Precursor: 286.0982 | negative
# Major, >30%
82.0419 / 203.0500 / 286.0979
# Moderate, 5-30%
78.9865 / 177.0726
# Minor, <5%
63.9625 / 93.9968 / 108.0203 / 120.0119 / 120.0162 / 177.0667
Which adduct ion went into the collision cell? [M-H]-
Computed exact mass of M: 287.1052
Formula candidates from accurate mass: C10H17N5O3S (+0.9 ppm), C9H19ClFN3O4 (+2.3 ppm), C10H15ClFN7 (-2.3 ppm), C7H15F2N5O5 (+4.7 ppm); 32 CHNOPSFCl formulas within 10 ppm
Molecular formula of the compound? C10H17N5O3S
Top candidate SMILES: CS(=O)(=O)N1CCC(NC(=O)Nc2cn[nH]c2)CC1
Which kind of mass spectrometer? Bruker timsTOF Pro 2
CE: 20/40/60 eV combined
Collision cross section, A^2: 159.3
